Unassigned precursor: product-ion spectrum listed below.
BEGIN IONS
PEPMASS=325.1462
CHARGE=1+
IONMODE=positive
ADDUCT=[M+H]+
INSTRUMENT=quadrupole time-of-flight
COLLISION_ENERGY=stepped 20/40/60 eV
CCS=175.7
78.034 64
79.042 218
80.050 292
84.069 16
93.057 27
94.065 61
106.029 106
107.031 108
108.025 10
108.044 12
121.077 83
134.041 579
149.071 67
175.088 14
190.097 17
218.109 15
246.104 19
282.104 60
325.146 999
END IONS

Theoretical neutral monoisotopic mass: 324.1386
Assign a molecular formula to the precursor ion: C18H18FN4O+
Top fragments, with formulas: 282.104 C16H13FN3O+; 149.071 C8H9N2O+; 134.041 C8H5FN+; 107.031 C7H4F+; 106.029 C6H4NO+; 80.050 C5H6N+; 78.034 C5H4N+
Elemental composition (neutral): C18H17FN4O
Write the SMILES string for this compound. N#Cc1cc(CN2CCN(C(=O)c3ccncc3)CC2)ccc1F
Known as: 2-fluoro-5-{[4-(pyridine-4-carbonyl)piperazin-1-yl]methyl}benzonitrile
